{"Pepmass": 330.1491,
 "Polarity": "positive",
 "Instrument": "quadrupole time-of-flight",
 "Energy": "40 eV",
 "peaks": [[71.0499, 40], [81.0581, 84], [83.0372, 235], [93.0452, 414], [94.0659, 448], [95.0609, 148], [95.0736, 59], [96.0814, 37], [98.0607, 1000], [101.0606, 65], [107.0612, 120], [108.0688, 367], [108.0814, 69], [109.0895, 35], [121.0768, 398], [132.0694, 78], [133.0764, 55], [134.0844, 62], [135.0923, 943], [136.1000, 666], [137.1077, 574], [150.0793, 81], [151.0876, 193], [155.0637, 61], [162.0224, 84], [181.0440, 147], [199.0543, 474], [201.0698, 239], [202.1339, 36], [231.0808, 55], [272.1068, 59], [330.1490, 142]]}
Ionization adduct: [M+H]+
Empirical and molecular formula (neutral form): C14H23N3O4S
What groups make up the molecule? methoxy; sulfonamide; pyrrolidine; pyrazole
What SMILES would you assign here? COC1CN(S(=O)(=O)c2c3c(nn2C)CCCC3)CC1OC
